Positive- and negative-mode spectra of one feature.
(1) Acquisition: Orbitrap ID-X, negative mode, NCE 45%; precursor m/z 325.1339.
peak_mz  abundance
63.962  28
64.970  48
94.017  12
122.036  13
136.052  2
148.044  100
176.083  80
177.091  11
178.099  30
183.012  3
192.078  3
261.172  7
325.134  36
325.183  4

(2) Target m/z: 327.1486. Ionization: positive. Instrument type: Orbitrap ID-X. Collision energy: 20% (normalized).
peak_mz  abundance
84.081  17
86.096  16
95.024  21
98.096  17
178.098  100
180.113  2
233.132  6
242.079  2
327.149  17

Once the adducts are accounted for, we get 326.1412 from 325.1339 as [M-H]-; 326.1413 from 327.1486 as [M+H]+.
Question: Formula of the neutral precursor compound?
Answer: C14H22N4O3S
Question: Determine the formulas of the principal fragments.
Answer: from the [M+H]+ precursor, 233.132 C10H21N2O2S+, 178.098 C9H12N3O+, 95.024 C4H3N2O+, 86.096 C5H12N+, 84.081 C5H10N+
Question: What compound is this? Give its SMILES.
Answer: C1CCCCN1S(=O)(=O)C1CCN(C(=O)c2cn[nH]c2)CC1
